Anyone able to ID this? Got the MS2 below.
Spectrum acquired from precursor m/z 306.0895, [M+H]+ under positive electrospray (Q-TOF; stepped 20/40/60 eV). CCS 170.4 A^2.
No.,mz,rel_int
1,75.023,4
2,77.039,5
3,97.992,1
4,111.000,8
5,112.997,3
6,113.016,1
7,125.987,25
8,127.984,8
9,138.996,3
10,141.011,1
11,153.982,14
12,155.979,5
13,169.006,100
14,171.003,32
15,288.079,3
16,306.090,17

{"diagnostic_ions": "77.039 = phenyl", "formula": "C16H16ClNO3", "smiles": "c1cc(CCO)ccc1NC(=O)c1c(Cl)cccc1OC"}
